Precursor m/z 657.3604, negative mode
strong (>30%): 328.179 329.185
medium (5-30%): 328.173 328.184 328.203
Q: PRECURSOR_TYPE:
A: [2M-H]-
Q: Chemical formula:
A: C17H23N5O2
Q: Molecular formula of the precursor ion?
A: C34H45N10O4-
Q: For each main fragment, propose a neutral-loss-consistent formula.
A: 328.179 C17H22N5O2-
Q: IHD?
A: 9
Q: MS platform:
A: Bruker timsTOF Pro 2
Q: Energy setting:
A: 20 eV
Q: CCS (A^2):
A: 260.3
